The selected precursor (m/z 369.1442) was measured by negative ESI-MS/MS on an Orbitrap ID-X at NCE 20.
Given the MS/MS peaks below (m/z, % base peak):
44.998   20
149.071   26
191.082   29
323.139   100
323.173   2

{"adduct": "[M+HCOO]-", "formula": "C19H20N2O3", "smiles": "CNC(=O)c1cccc(NC(=O)CC2OCCc3ccccc32)c1"}
